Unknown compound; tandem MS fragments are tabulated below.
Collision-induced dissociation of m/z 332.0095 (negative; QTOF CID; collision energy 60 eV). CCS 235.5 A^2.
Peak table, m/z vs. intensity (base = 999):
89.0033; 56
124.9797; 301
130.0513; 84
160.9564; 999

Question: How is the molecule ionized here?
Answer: [M-H]-
Question: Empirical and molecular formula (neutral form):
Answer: C13H13Cl2NO5
Question: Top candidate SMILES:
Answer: c1c(Cl)ccc(OCC(=O)N2CCOC(C(=O)O)C2)c1Cl
Question: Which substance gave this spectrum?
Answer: 4-[2-(2,4-dichlorophenoxy)acetyl]morpholine-2-carboxylic acid
